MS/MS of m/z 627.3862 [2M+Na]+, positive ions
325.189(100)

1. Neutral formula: C18H26N2O2
2. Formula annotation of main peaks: 325.189 C18H26N2NaO2+
3. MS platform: Bruker timsTOF Pro 2
4. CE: 40 eV
5. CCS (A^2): 261.1
